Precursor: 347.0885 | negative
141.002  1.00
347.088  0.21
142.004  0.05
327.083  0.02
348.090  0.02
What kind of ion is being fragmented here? [M-H]-. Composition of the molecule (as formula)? C14H18F2N2O4S. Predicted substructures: amide, alcohol, sulfonamide, benzene ring, piperidine. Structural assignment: O=C(CNS(=O)(=O)c1ccccc1)N1CCC(F)(F)C(CO)C1. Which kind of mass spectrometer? Bruker timsTOF Pro 2. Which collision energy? 20 eV. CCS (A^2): 181.7.
